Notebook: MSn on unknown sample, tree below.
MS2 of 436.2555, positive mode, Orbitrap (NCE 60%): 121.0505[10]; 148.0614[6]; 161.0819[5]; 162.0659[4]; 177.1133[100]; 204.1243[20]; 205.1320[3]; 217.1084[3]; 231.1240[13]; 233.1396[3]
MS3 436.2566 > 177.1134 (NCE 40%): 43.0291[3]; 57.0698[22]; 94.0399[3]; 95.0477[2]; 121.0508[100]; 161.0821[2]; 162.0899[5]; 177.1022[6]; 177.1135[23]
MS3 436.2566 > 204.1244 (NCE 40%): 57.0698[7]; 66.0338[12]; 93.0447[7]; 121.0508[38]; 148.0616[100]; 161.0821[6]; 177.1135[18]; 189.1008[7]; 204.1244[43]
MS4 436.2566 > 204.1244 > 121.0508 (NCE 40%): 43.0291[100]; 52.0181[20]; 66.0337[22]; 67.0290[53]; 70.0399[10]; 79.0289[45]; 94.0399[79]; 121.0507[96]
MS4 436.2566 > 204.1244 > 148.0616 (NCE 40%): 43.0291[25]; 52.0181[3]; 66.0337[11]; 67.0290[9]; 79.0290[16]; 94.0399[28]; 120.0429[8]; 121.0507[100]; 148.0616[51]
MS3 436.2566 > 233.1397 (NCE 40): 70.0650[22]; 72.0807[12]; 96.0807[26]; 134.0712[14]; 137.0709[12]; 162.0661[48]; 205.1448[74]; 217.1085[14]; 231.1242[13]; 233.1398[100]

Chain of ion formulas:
C22H30N9O+ -(C13H17N5O)-> C9H13N4+
C22H30N9O+ -(C12H16N4O)-> C10H14N5+ -(C5H9N)-> C5H5N4+
C22H30N9O+ -(C12H16N4O)-> C10H14N5+ -(C4H8)-> C6H6N5+
C22H30N9O+ -(C10H13N5)-> C12H17N4O+
adduct	[M+H]+
formula	C22H29N9O
smiles	CN(C(=O)c1ccc(N2CCCC2)nn1)C1CN(c2ccc3nnc(C(C)(C)C)n3n2)C1
